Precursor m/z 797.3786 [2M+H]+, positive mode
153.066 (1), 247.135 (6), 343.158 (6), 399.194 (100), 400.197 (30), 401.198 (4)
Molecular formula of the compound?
C20H23FN6O2
Double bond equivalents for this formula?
12
Elucidated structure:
N(C(=O)CCCc1nc(C)no1)c1cc(-c2nnc3n2CCCCC3)ccc1F
MS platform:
Bruker timsTOF Pro 2
Energy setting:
60 eV
Collision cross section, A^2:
275.4
